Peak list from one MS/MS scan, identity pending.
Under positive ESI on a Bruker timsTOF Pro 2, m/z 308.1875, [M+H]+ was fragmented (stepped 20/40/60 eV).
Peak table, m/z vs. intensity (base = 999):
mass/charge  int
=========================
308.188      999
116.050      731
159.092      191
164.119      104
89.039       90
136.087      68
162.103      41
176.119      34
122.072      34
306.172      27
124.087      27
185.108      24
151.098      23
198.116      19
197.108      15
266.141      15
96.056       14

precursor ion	C18H22N5+
fragments	176.119 C10H14N3+, 164.119 C9H14N3+, 162.103 C9H12N3+, 159.092 C10H11N2+, 136.087 C7H10N3+, 122.072 C6H8N3+, 116.050 C8H6N+, 89.039 C7H5+
formula	C18H21N5
name	3-{[3-(4-cyclopropyl-4H-1,2,4-triazol-3-yl)piperidin-1-yl]methyl}benzonitrile
smiles	N#Cc1cccc(CN2CCCC(c3nncn3C3CC3)C2)c1
